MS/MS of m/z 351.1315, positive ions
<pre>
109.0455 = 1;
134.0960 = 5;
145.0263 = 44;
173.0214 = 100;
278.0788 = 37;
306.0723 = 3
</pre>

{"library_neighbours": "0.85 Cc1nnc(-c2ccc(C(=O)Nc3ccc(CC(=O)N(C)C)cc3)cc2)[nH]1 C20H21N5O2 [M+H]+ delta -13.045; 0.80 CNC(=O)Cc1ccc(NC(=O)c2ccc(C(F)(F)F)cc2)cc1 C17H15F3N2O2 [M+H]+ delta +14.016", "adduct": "[M+H]+", "formula": "C18H17F3N2O2", "fragments": "278.0788 C15H11F3NO+, 173.0214 C8H4F3O+, 145.0263 C7H4F3+", "smiles": "CN(C)C(=O)C(NC(=O)c1ccccc1C(F)(F)F)c1ccccc1", "instrument": "Bruker timsTOF Pro 2", "collision_energy": "20/40/60 eV combined", "ccs": "171.4"}
